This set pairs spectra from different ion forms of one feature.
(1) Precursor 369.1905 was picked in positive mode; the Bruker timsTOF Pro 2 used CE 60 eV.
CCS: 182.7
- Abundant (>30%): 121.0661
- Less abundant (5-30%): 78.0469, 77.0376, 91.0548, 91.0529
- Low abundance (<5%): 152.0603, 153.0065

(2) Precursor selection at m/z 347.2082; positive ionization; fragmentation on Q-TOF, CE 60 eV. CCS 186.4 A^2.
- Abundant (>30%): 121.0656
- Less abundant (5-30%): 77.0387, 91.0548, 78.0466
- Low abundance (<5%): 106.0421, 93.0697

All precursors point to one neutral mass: 346.2013 from 369.1905 as [M+Na]+, 346.2009 from 347.2082 as [M+H]+.
From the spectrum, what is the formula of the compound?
C18H26N4O3
Label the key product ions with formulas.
from the [M+Na]+ precursor, 121.0661 C8H9O+; 91.0548 C7H7+; 78.0469 C6H6+; 77.0376 C6H5+
Proper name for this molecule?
1-[(4-methoxyphenyl)methyl]-1-methyl-3-{3-[3-(propan-2-yl)-1,2,4-oxadiazol-5-yl]propyl}urea
Suggested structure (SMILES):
COc1ccc(CN(C)C(=O)NCCCc2nc(C(C)C)no2)cc1
